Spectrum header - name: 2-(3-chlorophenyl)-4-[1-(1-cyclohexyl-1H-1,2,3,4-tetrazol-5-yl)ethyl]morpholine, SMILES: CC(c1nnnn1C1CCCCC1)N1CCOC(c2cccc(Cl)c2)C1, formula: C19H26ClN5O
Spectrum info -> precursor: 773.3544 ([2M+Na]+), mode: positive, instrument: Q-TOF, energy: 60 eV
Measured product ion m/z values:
- Intense (>30%): 398.172 [C19H26ClN5NaO+]
- Moderate (5-30%): 224.083 [C12H15ClNO+], 246.067
- Faint (<5%): 175.097 [C9H11N4+]
Ion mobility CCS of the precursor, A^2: 277.3
